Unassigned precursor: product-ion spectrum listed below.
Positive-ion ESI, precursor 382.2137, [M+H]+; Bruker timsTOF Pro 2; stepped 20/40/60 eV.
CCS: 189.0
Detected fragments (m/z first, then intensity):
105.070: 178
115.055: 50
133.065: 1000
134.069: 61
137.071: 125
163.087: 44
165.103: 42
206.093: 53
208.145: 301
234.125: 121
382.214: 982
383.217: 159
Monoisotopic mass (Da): 381.2052. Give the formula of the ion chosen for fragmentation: C22H28N3O3+. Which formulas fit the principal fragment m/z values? 208.145 C11H18N3O+, 133.065 C9H9O+, 105.070 C8H9+. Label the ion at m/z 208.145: C11H18N3O+. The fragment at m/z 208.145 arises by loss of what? C11H10O2. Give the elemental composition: C22H27N3O3. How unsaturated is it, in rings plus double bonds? 11. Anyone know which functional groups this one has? amide; aniline nitrogen; benzene ring; pyridine; piperazine. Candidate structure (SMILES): CCOc1cccc(N2CCN(C(=O)CC3OCCc4ccccc43)CC2)n1.
